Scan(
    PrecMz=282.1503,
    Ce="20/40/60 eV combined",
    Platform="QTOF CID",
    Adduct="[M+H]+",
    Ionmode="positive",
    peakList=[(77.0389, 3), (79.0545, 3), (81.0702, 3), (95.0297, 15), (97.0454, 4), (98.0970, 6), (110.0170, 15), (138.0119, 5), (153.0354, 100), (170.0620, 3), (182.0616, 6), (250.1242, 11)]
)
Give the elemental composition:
C15H20FNO3
Assign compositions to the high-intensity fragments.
250.1242 C14H17FNO2+, 182.0616 C9H9FNO2+, 153.0354 C8H6FO2+, 138.0119 C7H3FO2+, 110.0170 C6H3FO+, 98.0970 C6H12N+, 97.0454 C6H6F+, 95.0297 C6H4F+
Fingerprint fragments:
77.0389 = phenyl
Q: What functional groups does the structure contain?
amide, methoxy, benzene ring, aryl fluoride
Write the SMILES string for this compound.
COCC1(CCNC(=O)c2cc(F)ccc2OC)CC1
